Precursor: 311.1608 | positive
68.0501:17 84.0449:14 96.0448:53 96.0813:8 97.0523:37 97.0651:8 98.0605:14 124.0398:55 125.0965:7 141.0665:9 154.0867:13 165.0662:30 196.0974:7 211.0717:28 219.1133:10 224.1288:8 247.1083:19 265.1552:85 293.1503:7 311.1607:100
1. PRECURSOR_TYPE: [M+H]+
2. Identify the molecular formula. C15H22N2O5
3. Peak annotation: 265.1552 C14H21N2O3+; 247.1083 C13H15N2O3+; 211.0717 C9H11N2O4+; 165.0662 C8H9N2O2+; 124.0398 C6H6NO2+; 97.0523 C5H7NO+; 96.0448 C5H6NO+; 68.0501 C4H6N+
4. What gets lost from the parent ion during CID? CH2O2 (formic acid (or H2O + CO)) to 265.1552
5. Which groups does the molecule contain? carboxylic acid; amide
6. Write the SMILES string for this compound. CCOC1CC(NC(=O)c2oc(C)nc2C)(C(=O)O)C1(C)C
7. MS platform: Bruker timsTOF Pro 2
8. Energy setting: stepped 20/40/60 eV
9. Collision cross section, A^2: 171.4
